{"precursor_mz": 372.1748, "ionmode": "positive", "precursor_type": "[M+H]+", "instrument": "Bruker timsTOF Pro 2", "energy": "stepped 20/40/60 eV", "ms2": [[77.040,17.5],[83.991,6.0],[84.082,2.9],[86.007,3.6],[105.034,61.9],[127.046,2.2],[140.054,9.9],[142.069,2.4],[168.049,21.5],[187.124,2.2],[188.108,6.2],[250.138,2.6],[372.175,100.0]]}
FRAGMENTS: 168.049 C8H10NOS+, 105.034 C7H5O+, 77.040 C6H5+
DIAGNOSTIC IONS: 105.034 = benzoyl; 84.082 = tetrahydropyridinium (piperidine type); 77.040 = phenyl
FORMULA: C20H25N3O2S
RDBE: 10
SMILES: CC(C)(C)c1ncc(C(=O)NC2CCN(C(=O)c3ccccc3)CC2)s1
